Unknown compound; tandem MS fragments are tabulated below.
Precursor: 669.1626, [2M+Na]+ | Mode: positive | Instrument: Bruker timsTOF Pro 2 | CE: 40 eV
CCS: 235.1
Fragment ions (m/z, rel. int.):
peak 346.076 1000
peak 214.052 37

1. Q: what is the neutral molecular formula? C12H21NO5S2
2. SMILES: CS(=O)(=O)C1CCN(C(=O)CS(=O)(=O)C2CCCC2)C1
3. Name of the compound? 2-(cyclopentanesulfonyl)-1-(3-methanesulfonylpyrrolidin-1-yl)ethan-1-one
